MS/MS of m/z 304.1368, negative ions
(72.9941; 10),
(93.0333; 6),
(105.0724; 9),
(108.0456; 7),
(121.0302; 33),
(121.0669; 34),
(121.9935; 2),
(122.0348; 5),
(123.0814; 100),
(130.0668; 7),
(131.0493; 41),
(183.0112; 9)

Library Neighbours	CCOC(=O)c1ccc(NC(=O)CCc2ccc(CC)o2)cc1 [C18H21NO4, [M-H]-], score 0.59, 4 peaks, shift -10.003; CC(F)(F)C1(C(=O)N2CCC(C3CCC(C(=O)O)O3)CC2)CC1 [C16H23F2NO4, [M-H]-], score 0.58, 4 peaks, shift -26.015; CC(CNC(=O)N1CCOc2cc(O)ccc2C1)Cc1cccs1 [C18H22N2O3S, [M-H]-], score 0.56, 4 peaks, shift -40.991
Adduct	[M-H]-
Neutral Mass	305.1439
Candidate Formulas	C14H21F2NO4 (+0.7 ppm), C7H21F2N7O2S (-1.6 ppm), C9H19N7O5 (-2.3 ppm), C9H22ClF2N5O2 (+3.5 ppm); 25 CHNOPSFCl formulas within 10 ppm
Formula	C14H21F2NO4
Fragments	131.0493 C9H7O-, 130.0668 C9H8N-, 123.0814 C8H11O-, 108.0456 C6H6NO-, 72.9941 C2HO3-
Smiles	CCC(F)(F)C(=O)N1CCC(C2CCC(C(=O)O)O2)CC1
Instrument	Bruker timsTOF Pro 2
Collision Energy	60 eV
Ccs	172.9
